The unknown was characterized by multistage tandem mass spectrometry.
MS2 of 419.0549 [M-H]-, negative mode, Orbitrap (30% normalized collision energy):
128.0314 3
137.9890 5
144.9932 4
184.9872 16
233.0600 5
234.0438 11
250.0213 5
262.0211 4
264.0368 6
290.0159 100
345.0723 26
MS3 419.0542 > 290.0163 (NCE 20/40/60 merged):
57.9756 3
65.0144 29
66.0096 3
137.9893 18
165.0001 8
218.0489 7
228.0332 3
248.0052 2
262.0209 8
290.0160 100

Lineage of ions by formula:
C19H14ClF2N4OS- -(C6H5F2N)-> C13H9ClN3OS-
Q: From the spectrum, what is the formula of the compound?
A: C19H15ClF2N4OS
Q: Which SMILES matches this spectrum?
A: O=C(CSc1cc(NCc2ccc(Cl)cc2)ncn1)Nc1cc(F)ccc1F
